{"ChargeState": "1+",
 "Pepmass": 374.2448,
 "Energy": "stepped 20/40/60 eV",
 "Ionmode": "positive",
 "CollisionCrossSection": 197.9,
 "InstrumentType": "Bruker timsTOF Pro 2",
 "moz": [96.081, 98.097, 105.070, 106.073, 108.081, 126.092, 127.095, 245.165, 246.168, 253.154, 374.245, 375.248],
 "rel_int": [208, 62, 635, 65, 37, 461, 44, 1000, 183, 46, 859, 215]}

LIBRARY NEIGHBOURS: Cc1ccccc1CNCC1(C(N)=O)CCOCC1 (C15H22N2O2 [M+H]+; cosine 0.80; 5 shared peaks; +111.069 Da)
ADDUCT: [M+H]+
CANDIDATE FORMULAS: C18H32FN3O4 (-0.4 ppm), C20H36ClNO3 (-2.3 ppm), C21H31N3O3 (+2.6 ppm), C18H35ClF3NO (+4.3 ppm), C21H31F4N (-4.7 ppm); 28 CHNOPSFCl formulas within 10 ppm
FORMULA: C21H31N3O3
FRAGMENTS: 245.165 C15H21N2O+; 126.092 C7H12NO+; 105.070 C8H9+
RDBE: 8
SMILES: Cc1ccc(CNC(=O)C2CCN(CCC(=O)N3CCOCC3)CC2)cc1
